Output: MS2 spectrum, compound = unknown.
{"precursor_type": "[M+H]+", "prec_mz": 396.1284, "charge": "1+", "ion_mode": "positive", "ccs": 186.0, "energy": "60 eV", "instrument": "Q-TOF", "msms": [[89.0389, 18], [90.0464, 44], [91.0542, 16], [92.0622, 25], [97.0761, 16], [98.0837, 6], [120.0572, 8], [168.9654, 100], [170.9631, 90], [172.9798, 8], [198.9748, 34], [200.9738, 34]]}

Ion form [M+H]+; neutral M computed as 396.1284 - 1.0073 = 395.1211.
The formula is C18H26BrN3O2 (+0.7 ppm, RDBE 7).
Formulas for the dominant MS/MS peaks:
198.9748 C8H8BrO+, loss of C10H19N3O
168.9654 C7H6Br+, loss of C11H21N3O2
97.0761 C5H9N2+, loss of C13H18BrNO2
92.0622 C7H8+, loss of C11H19BrN3O2
91.0542 C7H7+, loss of C11H20BrN3O2; benzyl/tropylium
90.0464 C7H6+, loss of C11H21BrN3O2
89.0389 C7H5+, loss of C11H22BrN3O2
Portions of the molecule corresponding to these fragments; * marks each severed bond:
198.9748 *Cc1cc(Br)ccc1OC
168.9654 *Cc1cc(Br)ccc1*
These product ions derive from C1CCCN1C(=O)CN1CCN(Cc2cc(Br)ccc2OC)CC1, molecular formula C18H26BrN3O2.
